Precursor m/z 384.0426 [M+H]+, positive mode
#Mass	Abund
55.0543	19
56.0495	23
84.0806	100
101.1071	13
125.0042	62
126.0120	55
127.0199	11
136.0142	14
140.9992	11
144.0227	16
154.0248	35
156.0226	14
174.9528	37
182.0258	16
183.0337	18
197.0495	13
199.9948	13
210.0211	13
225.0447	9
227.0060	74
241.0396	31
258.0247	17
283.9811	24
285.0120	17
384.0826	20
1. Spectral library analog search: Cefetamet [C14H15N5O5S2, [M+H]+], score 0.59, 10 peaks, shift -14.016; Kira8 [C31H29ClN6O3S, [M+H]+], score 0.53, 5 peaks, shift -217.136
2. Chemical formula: C13H13N5O5S2
3. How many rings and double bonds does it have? 10
4. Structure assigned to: ceftizoxime
5. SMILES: C1=C(C(=O)O)N2C(=O)C(NC(=O)C(=NOC)c3csc(N)n3)C2SC1
6. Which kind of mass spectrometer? Orbitrap ID-X, MSn scans merged into one pseudo-MS2
7. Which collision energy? NCE 20/30/40/60 merged
